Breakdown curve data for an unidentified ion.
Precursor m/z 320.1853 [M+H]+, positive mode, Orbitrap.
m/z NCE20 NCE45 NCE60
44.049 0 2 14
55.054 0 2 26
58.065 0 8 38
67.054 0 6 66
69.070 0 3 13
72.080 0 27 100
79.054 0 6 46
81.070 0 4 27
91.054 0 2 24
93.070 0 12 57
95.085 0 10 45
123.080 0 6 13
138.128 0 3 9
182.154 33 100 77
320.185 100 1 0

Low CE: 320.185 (C18H26NO4+) most intense. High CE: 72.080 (C4H10N+) most intense.
Q: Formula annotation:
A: C18H25NO4
Q: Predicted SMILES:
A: c1ccc(OCCN2CCCC3(CCOCC3)C2)c(C(=O)O)c1
